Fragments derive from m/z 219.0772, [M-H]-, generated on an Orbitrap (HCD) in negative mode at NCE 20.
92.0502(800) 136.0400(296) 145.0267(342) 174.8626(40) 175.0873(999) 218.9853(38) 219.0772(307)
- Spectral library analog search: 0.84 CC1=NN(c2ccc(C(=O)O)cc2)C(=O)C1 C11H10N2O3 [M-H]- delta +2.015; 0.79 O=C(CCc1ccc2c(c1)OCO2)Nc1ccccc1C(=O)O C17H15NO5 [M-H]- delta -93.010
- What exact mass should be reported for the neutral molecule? 220.0848
- Candidate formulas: C9H14F2N2S (-0.5 ppm), C11H12N2O3 (-1.4 ppm), C6H13ClN6O (+2.5 ppm), C6H12F4N2O2 (+4.5 ppm)
- What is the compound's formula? C11H12N2O3
- Which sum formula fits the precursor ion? C11H11N2O3-
- Losses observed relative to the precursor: CO2 (carbon dioxide) to 175.0873
- Compound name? 4-[(cyclopropylcarbamoyl)amino]benzoic acid
- Proposed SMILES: O=C(Nc1ccc(C(=O)O)cc1)NC1CC1
